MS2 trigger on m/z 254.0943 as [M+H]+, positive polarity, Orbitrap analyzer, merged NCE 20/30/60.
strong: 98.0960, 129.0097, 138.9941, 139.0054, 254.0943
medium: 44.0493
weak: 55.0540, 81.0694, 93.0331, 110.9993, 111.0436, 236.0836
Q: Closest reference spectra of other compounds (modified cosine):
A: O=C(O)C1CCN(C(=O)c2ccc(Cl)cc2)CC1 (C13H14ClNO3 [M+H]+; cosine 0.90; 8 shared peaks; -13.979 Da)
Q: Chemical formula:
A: C13H16ClNO2
Q: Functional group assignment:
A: amide; alcohol; benzene ring; piperidine; aryl chloride
Q: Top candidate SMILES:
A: O=C(c1ccc(Cl)cc1)N1CCCCC1CO
